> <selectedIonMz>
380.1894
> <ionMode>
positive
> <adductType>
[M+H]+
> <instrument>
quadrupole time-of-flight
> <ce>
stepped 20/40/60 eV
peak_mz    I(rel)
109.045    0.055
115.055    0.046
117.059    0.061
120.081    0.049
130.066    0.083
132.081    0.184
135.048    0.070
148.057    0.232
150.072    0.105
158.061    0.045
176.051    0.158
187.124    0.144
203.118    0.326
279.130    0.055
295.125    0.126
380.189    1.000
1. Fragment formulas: 203.118 C12H15N2O+, 158.061 C10H8NO+, 132.081 C9H10N+, 130.066 C9H8N+, 120.081 C8H10N+, 109.045 C7H6F+
2. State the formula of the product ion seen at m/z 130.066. C9H8N+
3. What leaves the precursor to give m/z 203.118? C9H8FN3
4. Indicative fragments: 109.045 = fluorobenzyl
5. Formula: C21H22FN5O
6. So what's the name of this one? N-(2-ethyl-1,2,3,4-tetrahydroisoquinolin-5-yl)-1-(4-fluoro-2-methylphenyl)-1H-1,2,3-triazole-4-carboxamide
7. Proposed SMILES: CCN1CCc2c(cccc2NC(=O)c2cn(-c3ccc(F)cc3C)nn2)C1
